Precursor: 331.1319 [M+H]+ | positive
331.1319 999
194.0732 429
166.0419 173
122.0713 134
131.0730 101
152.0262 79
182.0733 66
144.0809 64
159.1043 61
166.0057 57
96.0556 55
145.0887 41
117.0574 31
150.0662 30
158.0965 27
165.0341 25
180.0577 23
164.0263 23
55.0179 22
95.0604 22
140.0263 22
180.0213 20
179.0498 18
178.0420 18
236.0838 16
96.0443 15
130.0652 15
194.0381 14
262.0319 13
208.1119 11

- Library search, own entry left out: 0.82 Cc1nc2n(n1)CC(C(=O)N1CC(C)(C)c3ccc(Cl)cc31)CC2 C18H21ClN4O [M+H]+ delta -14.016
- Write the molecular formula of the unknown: C17H19ClN4O
- Parent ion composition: C17H20ClN4O+
- Enter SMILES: CC1(C)CN(C(=O)C2CCc3nncn3C2)c2cccc(Cl)c21
- MS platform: Orbitrap ID-X
- Which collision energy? stepped or merged NCE 15/20/45/60
